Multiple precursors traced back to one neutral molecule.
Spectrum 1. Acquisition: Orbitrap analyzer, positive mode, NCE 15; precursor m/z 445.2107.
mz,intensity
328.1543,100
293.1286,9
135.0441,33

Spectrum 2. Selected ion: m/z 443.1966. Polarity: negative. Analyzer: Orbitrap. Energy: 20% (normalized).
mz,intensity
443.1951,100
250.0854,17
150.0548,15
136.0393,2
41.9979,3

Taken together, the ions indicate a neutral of 444.2034 from 445.2107 as [M+H]+; 444.2039 from 443.1966 as [M-H]-.
Which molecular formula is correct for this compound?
C27H28N2O4
Annotated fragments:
from the [M+H]+ precursor, 328.1543 C19H22NO4+, 293.1286 C18H17N2O2+, 135.0441 C8H7O2+
Predicted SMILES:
c1(C(CNC(=O)c2ccccc2OC)c2ccc(OCC)c(OC)c2)c[nH]c2ccccc12
